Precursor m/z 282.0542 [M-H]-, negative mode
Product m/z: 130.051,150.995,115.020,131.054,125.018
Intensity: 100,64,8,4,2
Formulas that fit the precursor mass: C13H14ClNO4 (+1.2 ppm), C12H14NO5P (+1.8 ppm), C11H13N3O4S (-4.2 ppm), C11H11ClFN5O (-7.6 ppm); 37 CHNOPSFCl formulas within 10 ppm
Formula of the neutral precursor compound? C13H14ClNO4
Assigned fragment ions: 150.995 C8H4ClO-, 130.051 C5H8NO3-, 115.020 C8H3O-
Groups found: carboxylic acid; amide; benzene ring; morpholine; aryl chloride
Proposed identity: 4-[2-(3-chlorophenyl)acetyl]morpholine-3-carboxylic acid
Write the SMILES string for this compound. O=C(O)C1COCCN1C(=O)Cc1cccc(Cl)c1
Instrument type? Bruker timsTOF Pro 2
Collision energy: 60 eV
CCS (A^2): 166.6
